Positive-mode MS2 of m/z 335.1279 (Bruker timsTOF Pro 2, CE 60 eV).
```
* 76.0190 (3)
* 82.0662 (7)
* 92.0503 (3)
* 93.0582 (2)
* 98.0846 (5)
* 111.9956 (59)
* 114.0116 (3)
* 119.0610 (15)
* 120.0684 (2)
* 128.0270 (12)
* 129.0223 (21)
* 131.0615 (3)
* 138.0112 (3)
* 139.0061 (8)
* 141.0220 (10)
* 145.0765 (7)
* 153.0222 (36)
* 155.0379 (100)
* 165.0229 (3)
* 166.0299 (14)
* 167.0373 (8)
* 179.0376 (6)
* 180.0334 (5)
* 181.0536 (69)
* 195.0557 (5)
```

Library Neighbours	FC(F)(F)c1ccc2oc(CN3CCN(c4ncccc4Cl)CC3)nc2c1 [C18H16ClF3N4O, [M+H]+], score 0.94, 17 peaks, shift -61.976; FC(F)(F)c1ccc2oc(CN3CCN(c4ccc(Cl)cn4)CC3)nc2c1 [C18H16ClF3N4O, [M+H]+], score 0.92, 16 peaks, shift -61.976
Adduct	[M+H]+
Neutral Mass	334.1197
Candidate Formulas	C16H21F3O2S (-2.4 ppm), C16H19ClN4O2 (+2.9 ppm), C8H24Cl2N8S (-4.6 ppm), C14H15FN6O3 (+5.0 ppm); 77 CHNOPSFCl formulas within 10 ppm
Formula	C16H19ClN4O2
Fragments	181.0536 C9H10ClN2+, 155.0379 C7H8ClN2+, 153.0222 C7H6ClN2+, 141.0220 C6H6ClN2+, 139.0061 C6H4ClN2+, 129.0223 C5H6ClN2+, 119.0610 C7H7N2+, 111.9956 C5H3ClN+
Smiles	C1OCCc2onc(CN3CCN(c4ncccc4Cl)CC3)c21
